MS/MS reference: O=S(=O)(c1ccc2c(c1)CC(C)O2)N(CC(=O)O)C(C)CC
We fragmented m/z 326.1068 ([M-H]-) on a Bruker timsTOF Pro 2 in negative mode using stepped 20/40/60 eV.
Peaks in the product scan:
M (5 to 30%): m/z 326.106 [C15H20NO5S-], 268.101 [C13H18NO3S-], 133.066 [C9H9O-]
S (over 30%): m/z 197.028 [C9H9O3S-]
Collision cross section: 182.8
